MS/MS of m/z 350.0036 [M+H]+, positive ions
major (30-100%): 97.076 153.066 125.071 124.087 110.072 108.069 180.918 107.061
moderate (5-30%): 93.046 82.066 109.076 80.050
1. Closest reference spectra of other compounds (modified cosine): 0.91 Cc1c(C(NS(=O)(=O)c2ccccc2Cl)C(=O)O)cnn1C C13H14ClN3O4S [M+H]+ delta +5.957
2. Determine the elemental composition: C11H12ClN3O4S2
3. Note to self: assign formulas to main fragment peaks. 153.066 C7H9N2O2+; 125.071 C6H9N2O+; 124.087 C6H10N3+; 110.072 C5H8N3+; 97.076 C5H9N2+
4. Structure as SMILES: Cc1c(C(NS(=O)(=O)c2ccc(Cl)s2)C(=O)O)cnn1C
5. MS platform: Bruker timsTOF Pro 2
6. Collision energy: 40 eV
7. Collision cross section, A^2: 177.2
